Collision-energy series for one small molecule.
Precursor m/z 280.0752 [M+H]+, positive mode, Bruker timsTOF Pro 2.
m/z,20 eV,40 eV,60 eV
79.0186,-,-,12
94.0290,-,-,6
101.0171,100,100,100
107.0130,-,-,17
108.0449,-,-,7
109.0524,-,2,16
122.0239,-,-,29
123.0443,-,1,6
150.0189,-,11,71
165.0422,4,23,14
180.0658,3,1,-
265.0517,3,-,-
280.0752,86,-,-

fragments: 165.0422 C8H7NO3+; 109.0524 C6H7NO+; 101.0171 C3H5N2S+
formula: C12H13N3O3S
smiles: COc1ccc(OC)c(NC(=O)c2snnc2C)c1
